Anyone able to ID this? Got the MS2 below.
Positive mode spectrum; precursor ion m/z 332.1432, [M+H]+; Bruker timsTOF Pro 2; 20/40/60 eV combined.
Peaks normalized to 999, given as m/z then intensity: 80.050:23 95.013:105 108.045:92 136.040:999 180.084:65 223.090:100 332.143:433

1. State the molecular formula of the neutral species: C17H21N3O2S
2. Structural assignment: c1cc(C(=O)N2CCCC(c3nc(CC)cs3)C2)cn(C)c1=O
